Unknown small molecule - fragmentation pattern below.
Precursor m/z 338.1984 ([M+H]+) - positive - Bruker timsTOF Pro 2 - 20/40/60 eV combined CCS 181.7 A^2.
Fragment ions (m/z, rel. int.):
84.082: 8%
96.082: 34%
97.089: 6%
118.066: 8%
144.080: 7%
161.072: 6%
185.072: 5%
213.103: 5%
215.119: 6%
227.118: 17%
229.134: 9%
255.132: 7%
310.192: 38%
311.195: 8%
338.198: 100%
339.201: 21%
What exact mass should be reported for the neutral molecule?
337.1903
Formula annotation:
C19H23N5O
From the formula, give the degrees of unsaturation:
11
Which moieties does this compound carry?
amide, tertiary amine, benzene ring, pyrrolidine
Connectivity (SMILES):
O=C(c1cn(CC2CC2)nn1)N1CC2CCCN2Cc2ccccc21
